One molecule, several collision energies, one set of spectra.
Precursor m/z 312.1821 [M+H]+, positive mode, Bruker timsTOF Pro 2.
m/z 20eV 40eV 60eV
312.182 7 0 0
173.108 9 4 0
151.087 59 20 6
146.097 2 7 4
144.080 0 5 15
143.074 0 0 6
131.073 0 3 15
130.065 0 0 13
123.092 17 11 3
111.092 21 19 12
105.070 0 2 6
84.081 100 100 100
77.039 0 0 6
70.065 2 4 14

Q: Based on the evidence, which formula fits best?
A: C17H21N5O
Q: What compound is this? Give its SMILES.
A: Cc1ccc2c(c1)CCN2C(=O)c1cn(CC2CCCN2)nn1
